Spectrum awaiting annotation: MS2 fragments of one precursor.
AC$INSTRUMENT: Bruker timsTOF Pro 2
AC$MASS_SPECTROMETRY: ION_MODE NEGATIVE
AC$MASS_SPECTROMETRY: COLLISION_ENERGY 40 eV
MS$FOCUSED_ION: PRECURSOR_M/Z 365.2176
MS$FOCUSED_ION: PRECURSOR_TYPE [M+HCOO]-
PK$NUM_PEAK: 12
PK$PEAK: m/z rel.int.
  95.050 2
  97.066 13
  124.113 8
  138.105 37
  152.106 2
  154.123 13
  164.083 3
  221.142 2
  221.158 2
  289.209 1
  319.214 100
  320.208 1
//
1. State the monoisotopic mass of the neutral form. 320.2212
2. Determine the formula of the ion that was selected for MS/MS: C18H29N4O4-
3. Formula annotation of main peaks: 319.214 C17H27N4O2-; 154.123 C9H16NO-; 138.105 C7H12N3-; 124.113 C8H14N-; 97.066 C6H9O-
4. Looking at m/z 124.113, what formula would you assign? C8H14N-
5. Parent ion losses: CH2O2 (formic acid from the adduct) to 319.214
6. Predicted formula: C17H28N4O2
7. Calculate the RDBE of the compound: 6
8. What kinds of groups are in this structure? urea; morpholine; pyrazole
9. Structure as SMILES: CCCc1cc(NC(=O)N2CCOC3(CCCCC3)C2)n(C)n1
